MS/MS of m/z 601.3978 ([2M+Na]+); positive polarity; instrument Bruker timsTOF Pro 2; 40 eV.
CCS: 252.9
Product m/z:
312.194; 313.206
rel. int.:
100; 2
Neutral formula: C18H27NO2. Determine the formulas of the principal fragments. 312.194 C18H27NNaO2+.
